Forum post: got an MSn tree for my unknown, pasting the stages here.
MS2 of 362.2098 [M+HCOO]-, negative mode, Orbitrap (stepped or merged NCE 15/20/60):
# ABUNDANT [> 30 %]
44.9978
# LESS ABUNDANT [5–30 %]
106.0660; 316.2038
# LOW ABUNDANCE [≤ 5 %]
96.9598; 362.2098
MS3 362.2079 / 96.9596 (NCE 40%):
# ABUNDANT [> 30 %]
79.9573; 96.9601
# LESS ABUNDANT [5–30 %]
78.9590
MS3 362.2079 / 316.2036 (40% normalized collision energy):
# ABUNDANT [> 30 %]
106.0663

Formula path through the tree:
C19H28N3O4-, minus CH2O2 gives C18H26N3O2-
Candidate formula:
C18H27N3O2
Which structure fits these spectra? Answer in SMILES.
Cc1cccc(NC(=O)NC2CCN(CC3CCOC3)CC2)c1
